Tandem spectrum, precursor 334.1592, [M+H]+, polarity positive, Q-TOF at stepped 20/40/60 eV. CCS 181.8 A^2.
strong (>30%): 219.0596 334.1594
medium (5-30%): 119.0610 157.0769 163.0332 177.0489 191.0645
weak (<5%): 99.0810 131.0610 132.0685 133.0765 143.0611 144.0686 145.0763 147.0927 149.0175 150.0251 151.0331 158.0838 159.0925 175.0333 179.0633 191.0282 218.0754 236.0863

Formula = C17H23N3O2S
Smiles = CCn1c(SCC(=O)NC2(C)CCCOC2)nc2ccccc21
